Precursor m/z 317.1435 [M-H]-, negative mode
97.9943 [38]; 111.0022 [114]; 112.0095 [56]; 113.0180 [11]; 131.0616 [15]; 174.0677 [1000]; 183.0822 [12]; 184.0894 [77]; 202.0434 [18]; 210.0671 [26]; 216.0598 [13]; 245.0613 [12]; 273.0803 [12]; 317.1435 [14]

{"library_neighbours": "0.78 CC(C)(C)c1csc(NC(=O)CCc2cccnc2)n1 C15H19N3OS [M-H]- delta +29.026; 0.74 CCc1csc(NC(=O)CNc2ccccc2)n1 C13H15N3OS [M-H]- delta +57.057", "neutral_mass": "318.1514", "formula": "C16H22N4OS", "fragments": "112.0095 C4H4N2S-; 111.0022 C4H3N2S-; 97.9943 C3H2N2S-", "groups": "amide, tertiary amine, pyridine, thiazole", "smiles": "CCN(CC)Cc1csc(NC(=O)CCc2ccncc2)n1", "name": "N-{4-[(diethylamino)methyl]-1,3-thiazol-2-yl}-3-(pyridin-4-yl)propanamide", "instrument": "Bruker timsTOF Pro 2", "collision_energy": "40 eV", "ccs": "184.4"}
